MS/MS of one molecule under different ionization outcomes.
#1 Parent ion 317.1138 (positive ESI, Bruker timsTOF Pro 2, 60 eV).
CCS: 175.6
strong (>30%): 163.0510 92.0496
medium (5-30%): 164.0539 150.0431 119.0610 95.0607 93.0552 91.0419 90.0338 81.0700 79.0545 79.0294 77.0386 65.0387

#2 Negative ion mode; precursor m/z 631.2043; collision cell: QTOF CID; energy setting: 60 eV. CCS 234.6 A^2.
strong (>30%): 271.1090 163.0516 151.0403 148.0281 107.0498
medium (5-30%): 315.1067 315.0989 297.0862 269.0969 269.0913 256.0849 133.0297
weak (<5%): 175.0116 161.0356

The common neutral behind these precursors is 316.1065 from 317.1138 as [M+H]+; 316.1058 from 631.2043 as [2M-H]-.
Formula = C16H16N2O5
Fragments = from the [2M-H]- precursor, 271.1090 C15H15N2O3-, 163.0516 C8H7N2O2-, 151.0403 C8H7O3-, 148.0281 C7H4N2O2-, 107.0498 C7H7O-
Smiles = Cn1c(=O)oc2cc(NC(=O)C3CC=CCC3C(=O)O)ccc21
Name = 6-[(3-methyl-2-oxo-2,3-dihydro-1,3-benzoxazol-6-yl)carbamoyl]cyclohex-3-ene-1-carboxylic acid
